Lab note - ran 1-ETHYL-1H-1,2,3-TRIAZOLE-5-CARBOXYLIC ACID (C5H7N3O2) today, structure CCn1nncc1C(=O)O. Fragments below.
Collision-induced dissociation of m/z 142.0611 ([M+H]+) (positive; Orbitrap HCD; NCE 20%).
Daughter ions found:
<x>142.0608 114.0294 96.0189 86.0233 70.0284 68.9967 68.0127 58.0284 44.0129 43.0177</x>
<h>97 100 8 7 2 82 7 4 11 16</h>
<ann>"C5H8N3O2+" "C3H4N3O2+" "C3H2N3O+" "" "" "" "" "" "" ""</ann>
